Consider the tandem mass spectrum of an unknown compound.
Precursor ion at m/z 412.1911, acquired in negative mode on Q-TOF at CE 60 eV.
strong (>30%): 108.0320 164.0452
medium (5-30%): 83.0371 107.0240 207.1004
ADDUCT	[M-H]-
FORMULA	C20H24FN7O2
SMILES	CC(C)C(NC(=O)NC1CCC(c2ccc(F)cc2)C1)c1nc(-c2nnc[nH]2)no1
